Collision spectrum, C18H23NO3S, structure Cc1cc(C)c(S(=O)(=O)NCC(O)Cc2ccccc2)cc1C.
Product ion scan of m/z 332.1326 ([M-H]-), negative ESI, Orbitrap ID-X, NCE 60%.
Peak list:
m/z, height, label
63.962, 56, O2S-
64.970, 24, HO2S-
79.981, 3, H2NO2S-
91.055, 12, C7H7-
119.086, 23, C9H11-
183.048, 100, C9H11O2S-
198.059, 21, C9H12NO2S-
222.058, 5, C11H12NO2S-
240.069, 6, C11H14NO3S-
